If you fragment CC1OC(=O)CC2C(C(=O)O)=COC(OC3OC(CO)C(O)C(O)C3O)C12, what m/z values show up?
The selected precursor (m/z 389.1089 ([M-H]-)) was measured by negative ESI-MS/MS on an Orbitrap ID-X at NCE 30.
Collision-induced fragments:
[59.0135,100] [C2H3O2-] / [121.0656,94] [C8H9O-] / [89.0241,51] [C3H5O3-] / [183.0656,43] [C9H11O4-] / [165.0552,33] [C9H9O3-] / [71.0135,30] [C3H3O2-] / [101.0241,29] [C4H5O3-] / [69.0342,27] [C4H5O-] / [119.0346,19] [C4H7O4-] / [113.0242,19] [C5H5O3-] / [139.0758,6] [C8H11O2-] / [95.0498,6] [C6H7O-] / [179.0549,5] [C6H11O6-]
